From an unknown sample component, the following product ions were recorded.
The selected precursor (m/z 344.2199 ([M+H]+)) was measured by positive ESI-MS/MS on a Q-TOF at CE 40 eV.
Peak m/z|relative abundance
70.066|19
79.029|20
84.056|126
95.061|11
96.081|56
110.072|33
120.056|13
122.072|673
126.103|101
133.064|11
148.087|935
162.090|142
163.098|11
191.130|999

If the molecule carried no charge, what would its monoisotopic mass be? 343.2121. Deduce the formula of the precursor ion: C17H26N7O+. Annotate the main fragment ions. 191.130 C10H15N4+, 148.087 C8H10N3+, 126.103 C6H12N3+, 122.072 C6H8N3+, 110.072 C5H8N3+, 96.081 C6H10N+, 84.056 C3H6N3+. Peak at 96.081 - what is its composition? C6H10N+. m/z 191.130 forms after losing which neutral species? C7H11N3O. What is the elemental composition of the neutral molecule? C17H25N7O. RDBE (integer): 9. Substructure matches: amide, tertiary amine, aniline nitrogen, piperazine, pyrazole. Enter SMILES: CC(C(=O)Nc1ccnn1C(C)C)N1CCN(c2cnccn2)CC1.
